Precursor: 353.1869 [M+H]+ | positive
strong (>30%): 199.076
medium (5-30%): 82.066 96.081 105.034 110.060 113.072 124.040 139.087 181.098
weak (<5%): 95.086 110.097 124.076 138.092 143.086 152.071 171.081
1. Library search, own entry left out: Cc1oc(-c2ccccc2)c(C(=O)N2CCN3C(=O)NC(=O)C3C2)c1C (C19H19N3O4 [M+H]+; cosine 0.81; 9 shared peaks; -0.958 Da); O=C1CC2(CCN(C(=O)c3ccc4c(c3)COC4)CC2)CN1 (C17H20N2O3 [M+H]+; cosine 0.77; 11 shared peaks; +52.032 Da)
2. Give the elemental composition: C21H24N2O3
3. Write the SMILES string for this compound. N1(C(=O)c2c(-c3ccccc3)oc(C)c2C)CCC2(CC1)CNC(=O)C2
4. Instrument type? Bruker timsTOF Pro 2
5. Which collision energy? 40 eV
6. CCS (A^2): 189.0
